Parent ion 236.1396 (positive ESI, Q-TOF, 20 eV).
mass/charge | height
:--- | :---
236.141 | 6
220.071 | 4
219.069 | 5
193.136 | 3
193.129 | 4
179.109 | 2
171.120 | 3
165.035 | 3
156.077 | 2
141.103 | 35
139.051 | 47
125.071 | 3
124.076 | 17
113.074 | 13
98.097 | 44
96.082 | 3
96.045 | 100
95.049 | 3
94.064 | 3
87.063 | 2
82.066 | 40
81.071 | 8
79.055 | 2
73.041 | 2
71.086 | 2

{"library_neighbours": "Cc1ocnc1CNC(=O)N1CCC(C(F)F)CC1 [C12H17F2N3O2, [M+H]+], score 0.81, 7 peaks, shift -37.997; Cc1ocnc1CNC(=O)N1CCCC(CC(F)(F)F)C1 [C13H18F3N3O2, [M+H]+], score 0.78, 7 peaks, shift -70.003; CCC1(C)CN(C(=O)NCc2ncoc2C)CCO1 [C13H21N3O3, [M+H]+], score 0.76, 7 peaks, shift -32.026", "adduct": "[M+H-CH3OH]+", "candidate_formulas": "C13H21N3O3 (+0.9 ppm), C10H22FN3O4 (-3.4 ppm), C12H26ClNO3 (-5.9 ppm), C13H21F4N (-9.3 ppm); 10 CHNOPSFCl formulas within 10 ppm", "formula": "C13H21N3O3", "precursor_ion": "C12H18N3O2+", "fragments": "139.051 C6H7N2O2+; 98.097 C6H12N+; 96.045 C5H6NO+", "groups": "methoxy; urea; piperidine", "smiles": "COC1(C)CCN(C(=O)NCc2ncoc2C)CC1"}
